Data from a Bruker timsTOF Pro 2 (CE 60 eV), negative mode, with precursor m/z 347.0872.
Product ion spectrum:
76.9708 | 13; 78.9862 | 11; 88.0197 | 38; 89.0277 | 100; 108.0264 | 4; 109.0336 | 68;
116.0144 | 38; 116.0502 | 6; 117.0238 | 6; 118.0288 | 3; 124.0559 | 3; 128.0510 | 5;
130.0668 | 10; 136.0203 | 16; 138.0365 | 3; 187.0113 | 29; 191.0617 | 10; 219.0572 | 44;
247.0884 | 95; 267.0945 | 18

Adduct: [M-H]-
Formula: C17H17FN2O3S
Smiles: CS(=O)(=O)Nc1cc(C(=O)N2CCCc3ccccc32)ccc1F
Name: N-[2-fluoro-5-(1,2,3,4-tetrahydroquinoline-1-carbonyl)phenyl]methanesulfonamide
